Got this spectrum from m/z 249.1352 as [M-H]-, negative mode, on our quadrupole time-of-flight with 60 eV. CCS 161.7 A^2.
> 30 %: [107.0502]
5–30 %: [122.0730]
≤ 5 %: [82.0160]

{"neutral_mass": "250.1430", "formula": "C12H18N4O2", "fragments": "122.0730 C6H8N3-", "rdbe": "6", "name": "1-(2-ethylpyrimidin-5-yl)-3-[1-(hydroxymethyl)cyclobutyl]urea", "smiles": "OCC1(NC(=O)Nc2cnc(CC)nc2)CCC1"}
